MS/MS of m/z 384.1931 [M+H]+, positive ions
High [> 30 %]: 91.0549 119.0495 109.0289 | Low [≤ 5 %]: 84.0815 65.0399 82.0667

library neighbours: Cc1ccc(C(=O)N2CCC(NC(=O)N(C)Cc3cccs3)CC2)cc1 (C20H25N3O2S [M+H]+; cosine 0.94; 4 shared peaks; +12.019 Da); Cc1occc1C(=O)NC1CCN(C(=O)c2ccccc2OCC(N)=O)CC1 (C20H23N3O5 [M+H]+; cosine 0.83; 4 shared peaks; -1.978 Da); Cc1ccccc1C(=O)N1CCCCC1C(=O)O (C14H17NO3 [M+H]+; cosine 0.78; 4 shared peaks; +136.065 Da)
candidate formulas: C21H25N3O4 (+3.4 ppm), C22H26FN3S (+7.0 ppm), C26H25NO2 (-7.1 ppm), C16H34NO5PS (-9.7 ppm); 69 CHNOPSFCl formulas within 10 ppm
formula: C21H25N3O4
groups: amide, benzene ring, piperidine, furan
smiles: Cc1occc1C(=O)NC1CCN(C(=O)CNC(=O)c2ccccc2C)CC1
name: 2-methyl-N-(1-{2-[(2-methylphenyl)formamido]acetyl}piperidin-4-yl)furan-3-carboxamide
instrument: Bruker timsTOF Pro 2
collision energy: 60 eV
ccs: 189.9
